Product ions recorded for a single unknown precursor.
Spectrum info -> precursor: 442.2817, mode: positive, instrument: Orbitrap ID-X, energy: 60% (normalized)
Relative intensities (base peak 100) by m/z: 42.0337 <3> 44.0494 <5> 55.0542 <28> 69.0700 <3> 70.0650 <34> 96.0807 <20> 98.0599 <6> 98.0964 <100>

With [M+H]+ as the ion type, we get M = 442.2817 - 1.0073 = 441.2744.
Accurate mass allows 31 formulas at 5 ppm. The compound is C24H35N5O3 (+1.0 ppm, 10 rings plus double bonds).
How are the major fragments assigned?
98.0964 C6H12N+, loss of C18H24N4O3
98.0599 C5H8NO+, loss of C19H28N4O2
96.0807 C6H10N+, loss of C18H26N4O3
70.0650 C4H8N+, loss of C20H28N4O3
55.0542 C4H7+, loss of C20H29N5O3
44.0494 C2H6N+, loss of C22H30N4O3
Substructures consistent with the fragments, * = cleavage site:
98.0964 *C1CCN(C)CC1
96.0807 *C1CCN(C)CC1
55.0542 *CC(C)C
Solution: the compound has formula C24H35N5O3 and SMILES CC(C)CN(C(=O)C1CN(Cc2nc3ccccc3c(=O)[nH]2)CCO1)C1CCN(C)CC1.
